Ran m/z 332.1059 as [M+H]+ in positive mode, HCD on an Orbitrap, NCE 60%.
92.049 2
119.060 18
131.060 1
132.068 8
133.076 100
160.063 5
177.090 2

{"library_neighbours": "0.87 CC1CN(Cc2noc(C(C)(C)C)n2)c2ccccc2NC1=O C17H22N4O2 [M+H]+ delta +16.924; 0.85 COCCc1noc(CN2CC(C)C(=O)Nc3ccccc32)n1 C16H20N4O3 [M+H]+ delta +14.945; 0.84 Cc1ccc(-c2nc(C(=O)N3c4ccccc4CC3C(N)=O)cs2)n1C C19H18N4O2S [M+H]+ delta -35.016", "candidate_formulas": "C11H18ClN7OS (+1.3 ppm), C16H17N3O3S (-1.3 ppm), C18H18ClNO3 (+3.3 ppm), C16H15ClFN5 (-4.2 ppm); 34 CHNOPSFCl formulas within 5 ppm", "formula": "C16H17N3O3S", "fragments": "160.063 C9H8N2O+; 133.076 C8H9N2+; 132.068 C8H8N2+; 119.060 C7H7N2+", "smiles": "c1(S(=O)(=O)N2c3ccccc3NCC2C(N)=O)ccc(C)cc1"}
